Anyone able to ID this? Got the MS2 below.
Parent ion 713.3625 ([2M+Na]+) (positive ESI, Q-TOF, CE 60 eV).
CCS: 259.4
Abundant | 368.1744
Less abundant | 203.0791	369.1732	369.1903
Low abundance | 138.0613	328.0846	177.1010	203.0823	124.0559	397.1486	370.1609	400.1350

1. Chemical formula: C19H24FN3O2
2. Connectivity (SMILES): CC1CC1N1CC(NC(=O)NC2(c3cccc(F)c3)CCC2)CC1=O
3. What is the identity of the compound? 3-[1-(3-fluorophenyl)cyclobutyl]-1-[1-(2-methylcyclopropyl)-5-oxopyrrolidin-3-yl]urea
